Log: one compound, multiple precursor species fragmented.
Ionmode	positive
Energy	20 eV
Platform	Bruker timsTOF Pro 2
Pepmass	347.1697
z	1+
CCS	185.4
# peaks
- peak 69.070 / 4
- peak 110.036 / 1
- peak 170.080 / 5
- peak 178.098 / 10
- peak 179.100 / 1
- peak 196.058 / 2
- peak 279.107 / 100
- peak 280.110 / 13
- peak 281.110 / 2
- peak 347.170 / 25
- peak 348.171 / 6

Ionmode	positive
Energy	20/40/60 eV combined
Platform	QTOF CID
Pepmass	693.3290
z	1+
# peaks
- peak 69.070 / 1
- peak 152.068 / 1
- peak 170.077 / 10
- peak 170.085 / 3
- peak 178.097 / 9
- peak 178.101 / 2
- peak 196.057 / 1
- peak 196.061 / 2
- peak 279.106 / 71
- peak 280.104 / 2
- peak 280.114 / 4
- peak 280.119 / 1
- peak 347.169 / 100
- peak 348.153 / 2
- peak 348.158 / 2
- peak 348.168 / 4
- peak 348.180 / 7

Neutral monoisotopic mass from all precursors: 346.1624 from 347.1697 as [M+H]+, 346.1609 from 693.3290 as [2M+H]+.
Question: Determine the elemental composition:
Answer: C15H21F3N4O2
Question: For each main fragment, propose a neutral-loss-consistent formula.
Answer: from the [2M+H]+ precursor, 347.169 C15H22F3N4O2+, 279.106 C13H13F2N4O+, 178.097 C9H12N3O+
Question: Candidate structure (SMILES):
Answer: CC(C1CC1)n1cc(NC(=O)N2CCC(O)(C(F)(F)F)CC2)cn1
